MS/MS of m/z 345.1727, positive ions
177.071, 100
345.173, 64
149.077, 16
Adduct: [M+H]+
Neutral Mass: 344.1649
Candidate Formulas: C17H28O5S (-0.9 ppm), C18H21FN4O2 (+1.7 ppm), C11H18F2N10O (+6.1 ppm), C11H26F2N6S2 (+7.5 ppm), C13H19F3N8 (-8.9 ppm); 54 CHNOPSFCl formulas within 10 ppm
Formula: C18H21FN4O2
Groups: amide, benzene ring, piperidine, aryl fluoride
Smiles: O=C(N1CCCC(c2nc(=O)[nH][nH]2)C1)C1(Cc2ccccc2F)CC1
Name: 5-(1-{1-[(2-fluorophenyl)methyl]cyclopropanecarbonyl}piperidin-3-yl)-2,3-dihydro-1H-1,2,4-triazol-3-one
Instrument: Bruker timsTOF Pro 2
Collision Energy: 20 eV
Ccs: 172.2
